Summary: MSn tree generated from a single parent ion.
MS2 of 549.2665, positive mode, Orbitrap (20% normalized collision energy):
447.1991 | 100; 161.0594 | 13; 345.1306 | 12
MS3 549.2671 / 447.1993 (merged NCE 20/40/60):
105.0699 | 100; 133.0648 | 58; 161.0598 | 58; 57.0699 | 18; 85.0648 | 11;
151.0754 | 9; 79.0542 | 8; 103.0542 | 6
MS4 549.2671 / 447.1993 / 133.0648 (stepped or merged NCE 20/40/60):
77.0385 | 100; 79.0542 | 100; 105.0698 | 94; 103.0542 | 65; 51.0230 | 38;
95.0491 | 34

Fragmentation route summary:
C27H42NaO10+, minus C5H10O2 gives C22H32NaO8+, minus C13H23NaO7 gives C9H9O+
adduct	[M+Na]+
formula	C27H42O10
class	Tetracarboxylic acids and derivatives
smiles	C1(OC(=O)CC(C)C)OC=C(COC(=O)CC(C)C)C2CC(OC(C)=O)C(O)(COC(=O)CC(C)C)C12
